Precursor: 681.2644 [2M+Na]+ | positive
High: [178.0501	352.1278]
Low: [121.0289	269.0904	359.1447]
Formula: C17H19N3O4
Smiles: c1cc(C(=O)N2CCCC2c2cc(C)on2)ccc1OCC(N)=O
Instrument: Bruker timsTOF Pro 2
Collision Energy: 20/40/60 eV combined
Ccs: 257.3
